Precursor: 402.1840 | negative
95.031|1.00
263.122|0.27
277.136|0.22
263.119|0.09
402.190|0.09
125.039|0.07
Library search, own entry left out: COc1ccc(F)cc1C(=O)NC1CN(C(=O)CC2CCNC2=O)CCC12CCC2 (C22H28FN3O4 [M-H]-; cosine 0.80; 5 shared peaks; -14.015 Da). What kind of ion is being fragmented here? [M-H]-. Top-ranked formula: C21H26FN3O4. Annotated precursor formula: C21H25FN3O4-. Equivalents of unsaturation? 10. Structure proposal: COc1ccc(F)cc1C(=O)NC1CN(C(=O)CC2CCNC2=O)CC2(CC2)C1. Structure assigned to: 5-fluoro-2-methoxy-N-{5-[2-(2-oxopyrrolidin-3-yl)acetyl]-5-azaspiro[2.5]octan-7-yl}benzamide. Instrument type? Bruker timsTOF Pro 2. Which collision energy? 40 eV. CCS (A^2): 194.0.
